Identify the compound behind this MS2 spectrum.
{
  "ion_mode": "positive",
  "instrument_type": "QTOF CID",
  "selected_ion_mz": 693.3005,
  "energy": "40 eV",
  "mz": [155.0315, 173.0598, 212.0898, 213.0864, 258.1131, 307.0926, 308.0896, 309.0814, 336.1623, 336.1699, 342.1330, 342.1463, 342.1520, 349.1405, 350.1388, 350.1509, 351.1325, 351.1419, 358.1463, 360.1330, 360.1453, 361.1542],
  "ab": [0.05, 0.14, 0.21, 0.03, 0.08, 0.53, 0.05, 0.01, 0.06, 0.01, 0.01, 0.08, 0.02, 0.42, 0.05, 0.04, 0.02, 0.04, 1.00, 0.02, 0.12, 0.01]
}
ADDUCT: [2M+Na]+
NEUTRAL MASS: 335.1555
FORMULA: C18H25NO3S
GROUPS: amide, sulfone, benzene ring
SMILES: CCc1ccccc1CC(=O)N1CCCS(=O)(=O)CC1C1CC1
